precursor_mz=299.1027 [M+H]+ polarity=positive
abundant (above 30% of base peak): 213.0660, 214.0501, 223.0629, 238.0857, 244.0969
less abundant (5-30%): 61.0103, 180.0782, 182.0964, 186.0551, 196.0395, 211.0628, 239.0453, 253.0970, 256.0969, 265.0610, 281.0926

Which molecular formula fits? C16H14N2O4. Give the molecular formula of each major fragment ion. 238.0857 C15H12NO2+; 223.0629 C14H9NO2+; 214.0501 C12H8NO3+. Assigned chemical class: Organoheterocyclic compounds > Benzopyrans > 1-benzopyrans. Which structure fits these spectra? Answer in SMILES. c1cc(C(C)C)cc2c(=O)c3cc(C(=O)O)c(N)nc3oc12. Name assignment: amlexanox. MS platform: Orbitrap ID-X. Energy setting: NCE 60.
